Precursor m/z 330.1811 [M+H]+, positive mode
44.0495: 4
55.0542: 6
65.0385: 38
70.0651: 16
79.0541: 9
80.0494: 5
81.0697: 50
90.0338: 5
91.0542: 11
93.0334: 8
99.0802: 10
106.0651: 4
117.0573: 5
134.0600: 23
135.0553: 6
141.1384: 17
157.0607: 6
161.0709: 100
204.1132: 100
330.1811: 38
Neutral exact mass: 329.1739. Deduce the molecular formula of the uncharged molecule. C18H23N3O3. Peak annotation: 204.1132 C11H14N3O+, 161.0709 C9H9N2O+, 141.1384 C8H17N2+, 134.0600 C8H8NO+, 91.0542 C7H7+, 81.0697 C6H9+, 70.0651 C4H8N+, 65.0385 C5H5+. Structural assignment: CC1(C)CCC(C(=O)N2CCN(c3nc4ccccc4o3)CC2)O1. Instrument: Orbitrap ID-X, MSn scans merged into one pseudo-MS2. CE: stepped or merged NCE 20/40/45/60.
